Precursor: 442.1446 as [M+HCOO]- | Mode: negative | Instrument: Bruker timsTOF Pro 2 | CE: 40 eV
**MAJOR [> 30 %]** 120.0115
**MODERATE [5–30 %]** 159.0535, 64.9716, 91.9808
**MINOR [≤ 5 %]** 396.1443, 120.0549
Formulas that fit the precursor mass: C21H23N3O3S (+1.0 ppm), C10H25F2N5O7S (+5.3 ppm), C18H27N3O3S2 (-7.5 ppm), C18H19N7O4 (-8.7 ppm), C24H19N3O3 (+9.5 ppm); 120 CHNOPSFCl formulas within 10 ppm. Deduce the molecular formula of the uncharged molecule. C21H23N3O3S. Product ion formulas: 120.0115 C3H6NO2S-, 91.9808 CH2NO2S-, 64.9716 HO2S-. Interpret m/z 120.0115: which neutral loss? C19H18N2O3. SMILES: O=C(NCCN1CCCS1(=O)=O)c1cn(Cc2ccccc2)c2ccccc12.
